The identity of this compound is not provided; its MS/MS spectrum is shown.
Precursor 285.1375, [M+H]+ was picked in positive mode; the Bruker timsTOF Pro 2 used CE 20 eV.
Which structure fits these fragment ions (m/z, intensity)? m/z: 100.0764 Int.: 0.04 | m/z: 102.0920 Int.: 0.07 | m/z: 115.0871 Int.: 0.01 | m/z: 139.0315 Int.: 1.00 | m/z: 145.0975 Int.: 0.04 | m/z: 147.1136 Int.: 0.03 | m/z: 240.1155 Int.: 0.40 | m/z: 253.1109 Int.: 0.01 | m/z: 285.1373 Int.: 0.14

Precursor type [M+H]+; M(neutral) = 285.1375 - 1.0073 = 284.1302 Da.
Mass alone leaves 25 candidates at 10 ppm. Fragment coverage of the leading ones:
C14H21ClN2O2 +3.8 ppm, 100%
C13H21N2O3P +4.4 ppm, 100%
C12H17FN4O3 +6.2 ppm, 100%
Both C14H21ClN2O2 and C13H21N2O3P account for the product ions equally. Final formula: C14H21ClN2O2 (+3.8 ppm, RDBE 5).
Product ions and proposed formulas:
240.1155 C13H19ClNO+, loss of formamide (or NH3 + CO) (CH3NO)
145.0975 C6H13N2O2+, loss of C8H9Cl
139.0315 C8H8Cl+, loss of C6H14N2O2
102.0920 C5H12NO+, loss of C9H10ClNO
100.0764 C5H10NO+, loss of C9H12ClNO
Candidate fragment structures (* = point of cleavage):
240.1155 *C(C)N(CCOC)Cc1ccc(C)c(Cl)c1
145.0975 *N(CCOC)C(C)C(N)=O
139.0315 *Cc1ccc(C)c(Cl)c1
102.0920 *C(C)N(*)CCOC
The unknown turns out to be 2-{[(3-chloro-4-methylphenyl)methyl](2-methoxyethyl)amino}propanamide; its formula is C14H21ClN2O2 and its SMILES is COCCN(Cc1ccc(C)c(Cl)c1)C(C)C(N)=O.
